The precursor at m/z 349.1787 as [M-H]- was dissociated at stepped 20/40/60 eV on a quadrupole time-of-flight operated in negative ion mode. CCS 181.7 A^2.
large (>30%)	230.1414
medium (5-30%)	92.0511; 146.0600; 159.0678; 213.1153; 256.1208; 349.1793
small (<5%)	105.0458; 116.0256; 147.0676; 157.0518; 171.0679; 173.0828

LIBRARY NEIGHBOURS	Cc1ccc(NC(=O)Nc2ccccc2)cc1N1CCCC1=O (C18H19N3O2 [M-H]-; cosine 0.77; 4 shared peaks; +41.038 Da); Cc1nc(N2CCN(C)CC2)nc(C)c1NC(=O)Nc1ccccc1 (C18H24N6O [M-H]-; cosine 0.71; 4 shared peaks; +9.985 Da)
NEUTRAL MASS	350.1855
FORMULA	C19H22N6O
SMILES	Cc1nc(N2CCC(NC(=O)Nc3ccccc3)CC2)c2cc[nH]c2n1
